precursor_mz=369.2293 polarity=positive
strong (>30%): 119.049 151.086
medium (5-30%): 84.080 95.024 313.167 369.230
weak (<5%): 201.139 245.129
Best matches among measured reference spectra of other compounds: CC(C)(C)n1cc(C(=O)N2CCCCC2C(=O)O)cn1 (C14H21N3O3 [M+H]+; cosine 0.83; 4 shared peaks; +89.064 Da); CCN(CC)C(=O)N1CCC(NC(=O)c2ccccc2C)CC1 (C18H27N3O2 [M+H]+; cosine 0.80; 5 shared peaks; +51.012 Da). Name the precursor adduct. [M+H]+. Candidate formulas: C21H28N4O2 (+2.2 ppm), C19H33N2O3P (-2.3 ppm), C20H33ClN2O2 (-2.8 ppm), C21H36OS2 (+3.4 ppm), C15H30F2N4O4 (-4.0 ppm); 20 CHNOPSFCl formulas within 5 ppm. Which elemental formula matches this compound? C21H28N4O2. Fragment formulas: 313.167 C17H21N4O2+; 151.086 C8H11N2O+; 119.049 C8H7O+; 95.024 C4H3N2O+; 84.080 C5H10N+. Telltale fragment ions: 84.080 = tetrahydropyridinium (piperidine type). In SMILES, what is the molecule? c1cccc(C)c1C(=O)NC1CCN(C(=O)c2cnn(C(C)(C)C)c2)CC1. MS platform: Orbitrap ID-X. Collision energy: NCE 20%.
